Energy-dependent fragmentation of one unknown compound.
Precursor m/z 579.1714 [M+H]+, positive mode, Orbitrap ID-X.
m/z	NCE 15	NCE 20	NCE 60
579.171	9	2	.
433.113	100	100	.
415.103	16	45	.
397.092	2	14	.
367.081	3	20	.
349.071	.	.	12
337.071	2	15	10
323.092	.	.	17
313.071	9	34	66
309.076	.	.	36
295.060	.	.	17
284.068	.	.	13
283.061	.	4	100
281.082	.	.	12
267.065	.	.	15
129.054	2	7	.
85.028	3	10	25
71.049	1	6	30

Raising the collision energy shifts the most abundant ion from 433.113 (C21H21O10+) to 283.061 (C16H11O5+).
Fragments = 433.113 C21H21O10+; 415.103 C21H19O9+; 397.092 C21H17O8+; 367.081 C20H15O7+; 349.071 C20H13O6+; 337.071 C19H13O6+; 323.092 C19H15O5+; 313.071 C17H13O6+
Formula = C27H30O14
Class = Phenylpropanoids and polyketides > Flavonoids > Flavonoid glycosides
Np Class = Shikimates and Phenylpropanoids > Flavonoids > Flavones
Smiles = CC1OC(OC2C(c3c(O)cc4oc(-c5ccc(O)cc5)cc(=O)c4c3O)OC(CO)C(O)C2O)C(O)C(O)C1O
Name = isovitexin 2''-O-rhamnoside
